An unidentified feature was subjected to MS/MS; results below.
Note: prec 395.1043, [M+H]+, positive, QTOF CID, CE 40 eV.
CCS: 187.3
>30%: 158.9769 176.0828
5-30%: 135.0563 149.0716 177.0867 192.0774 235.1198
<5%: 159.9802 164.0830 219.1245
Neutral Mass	394.0963
Precursor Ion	C18H21Cl2N4O2+
Fragments	235.1198 C11H15N4O2+, 158.9769 C7H5Cl2+, 149.0716 C8H9N2O+
Formula	C18H20Cl2N4O2
Rdbe	10
Groups	alcohol, tertiary amine, aniline nitrogen, benzene ring, furan, pyrimidine, aryl chloride
Smiles	Cc1oc2nc(CN(CCO)Cc3ccc(Cl)c(Cl)c3)nc(N)c2c1C
